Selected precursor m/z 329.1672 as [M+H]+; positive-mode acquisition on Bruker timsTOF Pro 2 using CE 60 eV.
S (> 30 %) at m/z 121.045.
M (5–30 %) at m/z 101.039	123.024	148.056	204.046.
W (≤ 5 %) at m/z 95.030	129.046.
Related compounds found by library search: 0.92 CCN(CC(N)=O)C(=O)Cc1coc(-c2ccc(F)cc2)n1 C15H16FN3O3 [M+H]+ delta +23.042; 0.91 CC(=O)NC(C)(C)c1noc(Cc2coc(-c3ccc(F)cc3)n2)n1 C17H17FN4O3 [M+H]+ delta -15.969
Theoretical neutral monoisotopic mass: 328.1587
Formula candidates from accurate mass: C11H23ClF2N6O (+2.8 ppm), C19H21FN2O2 (+3.7 ppm), C12H29N2O4PS (+4.1 ppm); 42 CHNOPSFCl formulas within 10 ppm
What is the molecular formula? C19H21FN2O2
Annotated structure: CC1(C)CN(C(=O)Cc2coc(-c3ccc(F)cc3)n2)C1C1CC1
Putative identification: 1-(2-cyclopropyl-3,3-dimethylazetidin-1-yl)-2-[2-(4-fluorophenyl)-1,3-oxazol-4-yl]ethan-1-one
